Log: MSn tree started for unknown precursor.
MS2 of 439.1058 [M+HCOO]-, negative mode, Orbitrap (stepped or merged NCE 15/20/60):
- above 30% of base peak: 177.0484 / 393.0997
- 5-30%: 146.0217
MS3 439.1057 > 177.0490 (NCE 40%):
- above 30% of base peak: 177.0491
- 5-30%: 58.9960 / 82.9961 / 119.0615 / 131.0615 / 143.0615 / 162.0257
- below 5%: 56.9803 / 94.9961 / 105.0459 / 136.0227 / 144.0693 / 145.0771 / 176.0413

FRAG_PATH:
C19H18F3N4O3S- -(C10H9F3N2O3)-> C9H9N2S-
- What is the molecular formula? C18H17F3N4OS
- What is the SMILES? Cc1nn(CCNC(=O)c2ccc(C(F)(F)F)nc2)c(C)c1-c1ccsc1
